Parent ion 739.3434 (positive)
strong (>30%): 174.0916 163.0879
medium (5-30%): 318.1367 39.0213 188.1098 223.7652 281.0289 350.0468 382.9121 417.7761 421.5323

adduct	[2M+H]+
formula	C20H23N3O4
precursor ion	C40H47N6O8+
smiles	COCOc1ccc(NC(=O)NCCc2c[nH]c3ccc(OC)cc23)cc1
name	3-[2-(5-methoxy-1H-indol-3-yl)ethyl]-1-[4-(methoxymethoxy)phenyl]urea
instrument	Bruker timsTOF Pro 2
collision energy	60 eV
ccs	257.9
